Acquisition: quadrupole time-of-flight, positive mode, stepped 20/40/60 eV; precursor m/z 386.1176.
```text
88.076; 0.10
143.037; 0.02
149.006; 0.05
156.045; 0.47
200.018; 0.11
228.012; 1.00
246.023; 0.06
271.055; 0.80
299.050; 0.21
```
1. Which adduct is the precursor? [M+H]+
2. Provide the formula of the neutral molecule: C19H19N3O4S
3. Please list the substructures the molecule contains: amide; benzene ring; morpholine; furan; thiazole
4. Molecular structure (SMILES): CC(NC(=O)c1csc(-c2cc3ccccc3o2)n1)C(=O)N1CCOCC1
